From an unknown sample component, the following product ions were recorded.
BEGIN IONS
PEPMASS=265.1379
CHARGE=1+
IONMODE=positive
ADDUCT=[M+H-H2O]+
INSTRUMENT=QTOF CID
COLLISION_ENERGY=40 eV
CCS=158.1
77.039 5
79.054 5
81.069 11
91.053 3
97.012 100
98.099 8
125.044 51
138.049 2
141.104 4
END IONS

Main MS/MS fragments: 125.044 C7H9S+, 97.012 C5H5S+, 81.069 C6H9+, 79.054 C6H7+, 77.039 C6H5+
Deduce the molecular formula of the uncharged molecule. C14H22N2O2S
What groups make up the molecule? alcohol, urea, thiophene
Compound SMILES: c1cc(C(C)CNC(=O)NCC2CCC(O)C2)cs1
